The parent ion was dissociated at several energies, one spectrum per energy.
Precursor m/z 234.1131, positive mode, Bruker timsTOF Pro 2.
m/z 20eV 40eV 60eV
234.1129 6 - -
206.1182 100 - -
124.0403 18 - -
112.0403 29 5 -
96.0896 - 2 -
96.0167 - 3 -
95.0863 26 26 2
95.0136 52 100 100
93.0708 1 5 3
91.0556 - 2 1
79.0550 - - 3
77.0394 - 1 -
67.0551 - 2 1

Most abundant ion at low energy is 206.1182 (C12H16NO2+); at high energy it is 95.0136 (C5H3O2+).
{"adduct": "[M+H-CH3OH]+", "fragments": "206.1182 C12H16NO2+; 124.0403 C6H6NO2+; 112.0403 C5H6NO2+; 95.0863 C7H11+; 95.0136 C5H3O2+", "formula": "C14H19NO4", "smiles": "COC(=O)C1(CNC(=O)c2ccoc2)CCCCC1"}
